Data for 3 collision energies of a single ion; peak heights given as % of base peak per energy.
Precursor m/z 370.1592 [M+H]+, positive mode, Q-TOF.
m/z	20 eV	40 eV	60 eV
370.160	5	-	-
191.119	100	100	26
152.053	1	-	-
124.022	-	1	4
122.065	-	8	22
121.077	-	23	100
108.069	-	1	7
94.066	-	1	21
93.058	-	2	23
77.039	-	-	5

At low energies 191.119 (C11H15N2O+) dominates the spectrum; 121.077 (C7H9N2+) does so at high energies.
1. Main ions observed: 191.119 C11H15N2O+, 121.077 C7H9N2+, 94.066 C6H8N+, 93.058 C6H7N+
2. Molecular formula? C20H23N3O2S
3. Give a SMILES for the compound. c1cc(NCC(=O)N2CCSc3ccccc32)ccc1NC(=O)C(C)C
4. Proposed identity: N-(4-{[2-(3,4-dihydro-2H-1,4-benzothiazin-4-yl)-2-oxoethyl]amino}phenyl)-2-methylpropanamide
